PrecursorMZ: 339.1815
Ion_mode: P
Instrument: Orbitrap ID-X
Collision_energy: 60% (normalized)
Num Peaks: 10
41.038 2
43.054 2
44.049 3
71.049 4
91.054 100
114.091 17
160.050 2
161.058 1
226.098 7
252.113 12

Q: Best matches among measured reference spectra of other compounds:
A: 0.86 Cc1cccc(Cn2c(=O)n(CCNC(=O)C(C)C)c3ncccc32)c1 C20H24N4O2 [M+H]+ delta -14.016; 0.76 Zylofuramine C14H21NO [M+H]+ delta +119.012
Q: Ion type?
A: [M+H]+
Q: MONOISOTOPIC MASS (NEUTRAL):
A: 338.1743
Q: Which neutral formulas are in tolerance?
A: C19H22N4O2 (-0.2 ppm), C16H26ClF3N2 (+1.7 ppm), C16H31FO2S2 (-2.1 ppm), C18H26O6 (+3.8 ppm), C16H28F2O3S (+4.4 ppm); 19 CHNOPSFCl formulas within 5 ppm
Q: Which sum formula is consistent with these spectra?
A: C19H22N4O2
Q: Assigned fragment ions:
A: 252.113 C15H14N3O+, 226.098 C13H12N3O+, 114.091 C6H12NO+, 91.054 C7H7+, 71.049 C4H7O+, 44.049 C2H6N+
Q: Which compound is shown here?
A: N-(2-{1-BENZYL-2-OXO-1H,2H,3H-IMIDAZO[4,5-B]PYRIDIN-3-YL}ETHYL)BUTANAMIDE
Q: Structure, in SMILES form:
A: CCCC(=O)NCCn1c(=O)n(Cc2ccccc2)c2cccnc21
